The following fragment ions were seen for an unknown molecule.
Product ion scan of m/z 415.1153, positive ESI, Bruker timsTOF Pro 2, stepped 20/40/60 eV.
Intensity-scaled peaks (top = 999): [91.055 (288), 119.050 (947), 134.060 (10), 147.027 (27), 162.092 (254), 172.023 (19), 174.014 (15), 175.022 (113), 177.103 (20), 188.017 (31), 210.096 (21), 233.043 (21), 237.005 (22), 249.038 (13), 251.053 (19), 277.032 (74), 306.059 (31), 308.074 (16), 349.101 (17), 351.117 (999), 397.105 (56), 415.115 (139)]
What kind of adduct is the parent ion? [M+H]+
What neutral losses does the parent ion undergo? H2O (water) to 397.105
Anyone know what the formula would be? C21H22N2O3S2
Report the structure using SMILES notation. CS(=O)Cc1c(C(=O)NCc2cccc(C(=O)NCC)c2)sc2ccccc12
